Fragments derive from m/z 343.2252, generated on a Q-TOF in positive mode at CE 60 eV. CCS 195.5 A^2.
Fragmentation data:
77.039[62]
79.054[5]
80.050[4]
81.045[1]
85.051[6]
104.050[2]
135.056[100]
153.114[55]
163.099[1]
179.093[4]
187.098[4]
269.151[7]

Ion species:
[M+H]+
Enter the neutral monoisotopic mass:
342.2168
What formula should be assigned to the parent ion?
C18H27N6O+
List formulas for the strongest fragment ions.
269.151 C14H17N6+; 153.114 C7H13N4+; 135.056 C7H7N2O+
Molecular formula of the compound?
C18H26N6O
How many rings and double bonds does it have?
9
Tentative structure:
CC(C)(C)n1nc(C(=O)Nc2nnc(C3CCCC3)[nH]2)cc1C1CC1
